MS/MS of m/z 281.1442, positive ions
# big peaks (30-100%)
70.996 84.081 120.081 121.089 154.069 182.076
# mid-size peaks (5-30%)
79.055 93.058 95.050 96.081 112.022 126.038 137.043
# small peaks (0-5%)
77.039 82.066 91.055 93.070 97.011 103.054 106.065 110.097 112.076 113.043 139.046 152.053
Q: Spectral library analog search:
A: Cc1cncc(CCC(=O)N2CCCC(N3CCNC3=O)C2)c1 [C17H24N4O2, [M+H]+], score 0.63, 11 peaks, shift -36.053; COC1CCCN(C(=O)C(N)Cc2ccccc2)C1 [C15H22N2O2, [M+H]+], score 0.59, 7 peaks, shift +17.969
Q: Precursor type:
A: [M+H]+
Q: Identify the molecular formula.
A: C13H20N4OS
Q: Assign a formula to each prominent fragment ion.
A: 182.076 C8H12N3S+, 121.089 C8H11N+, 120.081 C8H10N+, 93.058 C6H7N+, 84.081 C5H10N+
Q: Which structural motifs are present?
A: amide, secondary amine
Q: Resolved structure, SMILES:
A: N(Cc1csnn1)C1(C(=O)NCC2CC2)CCCC1
Q: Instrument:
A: Bruker timsTOF Pro 2
Q: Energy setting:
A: 40 eV
Q: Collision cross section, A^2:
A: 169.2
